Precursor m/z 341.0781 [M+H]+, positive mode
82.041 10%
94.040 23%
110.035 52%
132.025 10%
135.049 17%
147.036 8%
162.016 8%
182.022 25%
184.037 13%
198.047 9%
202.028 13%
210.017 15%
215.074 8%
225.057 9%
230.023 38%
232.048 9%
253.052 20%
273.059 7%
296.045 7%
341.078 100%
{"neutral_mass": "340.0696", "candidate_formulas": "C9H14ClFN6O5 (+2.9 ppm), C13H8F4N6O (+3.7 ppm), C17H21ClOS2 (-4.2 ppm); 112 CHNOPSFCl formulas within 10 ppm", "formula": "C13H8F4N6O", "rdbe": "11", "groups": "amide; benzene ring; pyrazole; trifluoromethyl; aryl fluoride", "name": "1-(3-fluorophenyl)-N-(1H-pyrazol-4-yl)-5-(trifluoromethyl)-1H-1,2,3-triazole-4-carboxamide", "smiles": "O=C(Nc1cn[nH]c1)c1nnn(-c2cccc(F)c2)c1C(F)(F)F", "instrument": "Bruker timsTOF Pro 2", "collision_energy": "stepped 20/40/60 eV", "ccs": "183.4"}
